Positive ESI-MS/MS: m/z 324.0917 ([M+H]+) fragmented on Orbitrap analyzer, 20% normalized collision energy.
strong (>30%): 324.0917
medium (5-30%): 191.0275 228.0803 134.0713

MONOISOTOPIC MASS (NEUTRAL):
323.0841
Formula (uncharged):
C16H13N5OS
Annotated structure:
c12ccc(C(=O)Nc3nc4c(C)cccc4s3)nn1cc(C)n2
